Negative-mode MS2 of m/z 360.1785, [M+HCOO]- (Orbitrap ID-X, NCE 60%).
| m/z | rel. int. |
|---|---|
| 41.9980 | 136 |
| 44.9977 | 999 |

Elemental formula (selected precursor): C16H22N7O3-
Product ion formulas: 41.9980 CNO-
Which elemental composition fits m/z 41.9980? CNO-
Best-fit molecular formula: C15H21N7O
Functional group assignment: lactam, pyrimidine
Write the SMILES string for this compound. CN(Cc1nnc2n1CCNC2=O)c1ccnc(C(C)(C)C)n1
